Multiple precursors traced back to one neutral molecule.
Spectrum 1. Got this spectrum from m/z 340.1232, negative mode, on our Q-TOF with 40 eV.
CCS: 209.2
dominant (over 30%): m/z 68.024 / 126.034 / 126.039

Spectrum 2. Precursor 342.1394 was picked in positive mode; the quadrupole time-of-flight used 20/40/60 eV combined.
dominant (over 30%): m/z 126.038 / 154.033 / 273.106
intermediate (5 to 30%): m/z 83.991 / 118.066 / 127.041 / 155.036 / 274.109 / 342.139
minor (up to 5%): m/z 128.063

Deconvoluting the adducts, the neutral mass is 341.1305 from 340.1232 as [M-H]-, 341.1321 from 342.1394 as [M+H]+.
1. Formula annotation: C17H19N5OS
2. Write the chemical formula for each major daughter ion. from the [M+H]+ precursor, 273.106 C15H17N2OS+; 154.033 C7H8NOS+; 126.038 C6H8NS+; 118.066 C8H8N+; 83.991 C3H2NS+
3. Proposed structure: CCCc1ncc(C(=O)NCc2ccccc2Cn2cncn2)s1
